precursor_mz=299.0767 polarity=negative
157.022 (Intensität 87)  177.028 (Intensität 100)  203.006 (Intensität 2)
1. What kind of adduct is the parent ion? [M-H]-
2. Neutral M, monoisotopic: 300.0834
3. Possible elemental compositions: C12H11F3N4O2 (+1.9 ppm), C15H10F2N4O (+5.7 ppm), C8H18FN4O3PS (+6.2 ppm), C15H18F2S2 (+7.3 ppm), C11H21FO4S2 (-8.5 ppm); 47 CHNOPSFCl formulas within 10 ppm
4. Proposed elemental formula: C12H11F3N4O2
5. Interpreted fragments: 177.028 C6H4F3N2O-, 157.022 C6H3F2N2O-
6. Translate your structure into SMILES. CC(C(=O)Nc1cc(C(F)(F)F)c[nH]c1=O)n1ccnc1
7. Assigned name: 2-(1H-imidazol-1-yl)-N-[2-oxo-5-(trifluoromethyl)-1,2-dihydropyridin-3-yl]propanamide
8. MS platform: Bruker timsTOF Pro 2
9. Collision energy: 40 eV
10. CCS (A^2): 163.4
